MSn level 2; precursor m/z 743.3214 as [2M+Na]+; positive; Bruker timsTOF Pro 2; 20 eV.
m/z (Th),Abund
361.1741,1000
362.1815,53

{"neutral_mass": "360.1661", "formula": "C17H23F3N2O3", "precursor_ion": "C34H46F6N4NaO6+"}
